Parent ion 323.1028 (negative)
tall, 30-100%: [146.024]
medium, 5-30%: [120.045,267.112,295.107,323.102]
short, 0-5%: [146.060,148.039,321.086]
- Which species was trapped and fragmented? [M-H]-
- Formula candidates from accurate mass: C13H17ClN6O2 (-0.2 ppm), C18H16N2O4 (-2.9 ppm), C11H21N2O7P (+4.4 ppm); 32 CHNOPSFCl formulas within 5 ppm
- Proposed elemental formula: C18H16N2O4
- Precursor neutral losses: CO (carbon monoxide) to 295.107
- Molecular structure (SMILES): O=C1c2ccccc2C(O)N1CCN1C(=O)c2ccccc2C1O
- Which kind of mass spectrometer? Orbitrap ID-X
- CE: NCE 20
